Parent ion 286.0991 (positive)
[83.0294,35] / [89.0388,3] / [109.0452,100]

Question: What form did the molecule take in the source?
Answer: [M+H]+
Question: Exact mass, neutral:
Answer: 285.0914
Question: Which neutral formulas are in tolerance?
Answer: C15H12FN3O2 (+1.6 ppm), C10H13ClFN7 (+4.6 ppm), C10H12F5N3O (+6.2 ppm), C8H17F2N5S2 (+8.7 ppm), C8H17FN3O5P (+10.0 ppm); 30 CHNOPSFCl formulas within 10 ppm
Question: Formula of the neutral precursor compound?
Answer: C15H12FN3O2
Question: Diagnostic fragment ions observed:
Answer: 109.0452 = fluorobenzyl
Question: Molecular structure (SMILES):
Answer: O=C(O)c1n[nH]c2ccc(NCc3ccc(F)cc3)cc12
Question: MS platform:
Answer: Bruker timsTOF Pro 2
Question: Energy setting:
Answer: 60 eV
Question: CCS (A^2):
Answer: 162.9
